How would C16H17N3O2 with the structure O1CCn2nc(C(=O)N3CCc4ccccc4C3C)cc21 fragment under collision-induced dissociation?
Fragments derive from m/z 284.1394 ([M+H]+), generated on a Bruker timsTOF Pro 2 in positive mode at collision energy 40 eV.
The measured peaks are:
91.054  0.07
116.062  0.02
131.086  0.06
137.035  1.00
CCS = 164.3
